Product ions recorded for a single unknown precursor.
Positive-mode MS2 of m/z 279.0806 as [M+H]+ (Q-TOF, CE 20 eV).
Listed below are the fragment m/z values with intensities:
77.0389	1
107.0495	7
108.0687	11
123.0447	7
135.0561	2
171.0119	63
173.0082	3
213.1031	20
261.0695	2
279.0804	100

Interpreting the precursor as [M+H]+ gives M = 279.0806 - 1.0073, i.e. 278.0733 Da.
Entry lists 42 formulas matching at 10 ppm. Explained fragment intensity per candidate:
C10H15FN2O4S -1.2 ppm, 95%
C8H9F3N6O2 -2.1 ppm, 81%
C13H14N2O3S +2.9 ppm, 97%
C9H13F2N4O2P -3.9 ppm, 81%
Coverage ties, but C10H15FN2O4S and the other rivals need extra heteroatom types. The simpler C13H14N2O3S is right (+2.9 ppm; RDBE 8).
What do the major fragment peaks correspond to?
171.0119 C7H7O3S+, loss of C6H8N2
108.0687 C6H8N2+, loss of C7H7O3S
107.0495 C7H7O+, loss of C6H8N2O2S
Here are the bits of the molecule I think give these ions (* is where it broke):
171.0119 *S(=O)(=O)c1ccc(OC)cc1
108.0687 *Nc1cc(C)ccn1
107.0495 *c1ccc(OC)cc1
Answer: C13H14N2O3S, COc1ccc(S(=O)(=O)Nc2cc(C)ccn2)cc1
